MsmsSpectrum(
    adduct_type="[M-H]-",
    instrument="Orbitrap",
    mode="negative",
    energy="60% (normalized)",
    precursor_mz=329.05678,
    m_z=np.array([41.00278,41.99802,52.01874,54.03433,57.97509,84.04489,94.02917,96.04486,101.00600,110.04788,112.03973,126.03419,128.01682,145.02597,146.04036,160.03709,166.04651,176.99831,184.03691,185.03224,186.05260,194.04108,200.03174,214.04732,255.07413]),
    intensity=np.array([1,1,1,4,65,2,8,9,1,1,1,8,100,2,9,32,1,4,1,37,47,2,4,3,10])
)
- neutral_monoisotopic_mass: 330.0650
- Deduce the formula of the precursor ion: C14H12F3N2O2S-
- Based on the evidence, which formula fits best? C14H13F3N2O2S
- Predicted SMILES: Cc1nc(SCC(=O)Nc2cccc(C(F)(F)F)c2)oc1C
